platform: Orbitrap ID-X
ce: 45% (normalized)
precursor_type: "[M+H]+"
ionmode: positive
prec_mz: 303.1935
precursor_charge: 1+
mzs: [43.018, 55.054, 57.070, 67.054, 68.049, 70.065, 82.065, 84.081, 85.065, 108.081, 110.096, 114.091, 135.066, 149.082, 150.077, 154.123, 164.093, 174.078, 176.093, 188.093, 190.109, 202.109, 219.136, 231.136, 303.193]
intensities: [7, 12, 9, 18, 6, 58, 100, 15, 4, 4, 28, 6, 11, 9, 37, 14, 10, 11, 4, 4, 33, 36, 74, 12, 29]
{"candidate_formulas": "C12H23FN6O2 (-1.4 ppm), C17H25F3O (+1.6 ppm), C15H22N6O (+2.4 ppm), C13H27N4O2P (-3.1 ppm), C15H30N2S2 (+3.9 ppm); 8 CHNOPSFCl formulas within 5 ppm", "formula": "C15H22N6O", "smiles": "Cc1nnc2c(NC3CCN(C4CCOCC4)C3)nccn12"}
